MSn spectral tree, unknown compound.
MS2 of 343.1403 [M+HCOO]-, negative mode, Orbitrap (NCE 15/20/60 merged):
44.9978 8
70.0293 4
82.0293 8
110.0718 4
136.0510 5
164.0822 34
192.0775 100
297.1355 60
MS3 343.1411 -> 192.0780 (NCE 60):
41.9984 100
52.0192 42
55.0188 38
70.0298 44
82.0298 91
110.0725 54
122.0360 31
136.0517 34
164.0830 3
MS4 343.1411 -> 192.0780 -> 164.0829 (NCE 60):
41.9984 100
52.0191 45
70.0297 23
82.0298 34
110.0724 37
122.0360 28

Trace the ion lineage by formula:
C17H19N4O4- -(C8H9NO2)-> C9H10N3O2- -(CO)-> C8H10N3O-
{"formula": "C16H18N4O2", "smiles": "c1ccccc1N1CC(C(=O)Nc2c(C)n[nH]c2C)CC1=O"}
